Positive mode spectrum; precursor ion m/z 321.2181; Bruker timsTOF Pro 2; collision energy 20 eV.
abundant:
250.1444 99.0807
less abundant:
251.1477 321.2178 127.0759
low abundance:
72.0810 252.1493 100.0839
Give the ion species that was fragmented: [M+H]+. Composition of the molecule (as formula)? C18H28N2O3. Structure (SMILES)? Cc1ccc(C(CNC(=O)C2(C)CCOCC2)N2CCCC2)o1.
